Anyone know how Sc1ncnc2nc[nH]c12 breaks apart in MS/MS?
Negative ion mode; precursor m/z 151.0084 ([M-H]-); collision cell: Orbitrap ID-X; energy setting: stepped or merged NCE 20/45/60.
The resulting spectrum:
# +++ (over 30%)
151.008 [C5H3N4S-]
# ++ (5 to 30%)
92.025, 65.014, 117.020 [C5HN4-], 57.975, 66.009, 123.997
# + (up to 5%)
81.975, 90.009
